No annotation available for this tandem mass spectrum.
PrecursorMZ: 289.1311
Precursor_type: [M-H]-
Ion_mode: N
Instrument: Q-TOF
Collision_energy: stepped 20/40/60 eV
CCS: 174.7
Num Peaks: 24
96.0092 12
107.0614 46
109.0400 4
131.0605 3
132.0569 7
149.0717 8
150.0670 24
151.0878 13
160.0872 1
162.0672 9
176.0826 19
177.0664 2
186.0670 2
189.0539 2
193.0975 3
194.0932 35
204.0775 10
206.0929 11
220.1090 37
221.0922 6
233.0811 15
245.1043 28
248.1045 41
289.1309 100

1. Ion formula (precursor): C14H17N4O3-
2. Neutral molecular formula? C14H18N4O3
3. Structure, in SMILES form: Cc1cc(CNC(=O)c2n[nH]c3c2CC(C)OC3C)on1
